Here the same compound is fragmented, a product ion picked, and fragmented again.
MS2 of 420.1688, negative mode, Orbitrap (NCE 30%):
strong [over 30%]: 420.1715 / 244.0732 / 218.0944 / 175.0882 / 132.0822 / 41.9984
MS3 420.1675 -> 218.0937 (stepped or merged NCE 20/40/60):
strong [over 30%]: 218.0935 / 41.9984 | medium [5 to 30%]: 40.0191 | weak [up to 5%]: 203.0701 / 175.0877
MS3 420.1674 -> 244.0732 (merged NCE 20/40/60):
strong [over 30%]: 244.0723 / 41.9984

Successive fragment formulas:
C22H22N5O4- -(C11H10N2O2)-> C11H12N3O2-
C22H22N5O4- -(C10H12N2O)-> C12H10N3O3-
ADDUCT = [M-H]-
FORMULA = C22H23N5O4
SMILES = c1(NC(=O)NCc2ccc(C3(C)NC(=O)NC3=O)cc2)ccc(N2CCCC2=O)cc1
